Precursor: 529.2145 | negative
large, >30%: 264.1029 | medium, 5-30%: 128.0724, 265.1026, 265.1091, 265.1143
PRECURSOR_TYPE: [2M-H]-. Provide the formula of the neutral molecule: C14H16FNO3. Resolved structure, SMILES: c1cc(CC(=O)N2CCCCC2C(=O)O)ccc1F. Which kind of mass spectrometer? Bruker timsTOF Pro 2. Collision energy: 20 eV. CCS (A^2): 223.3.
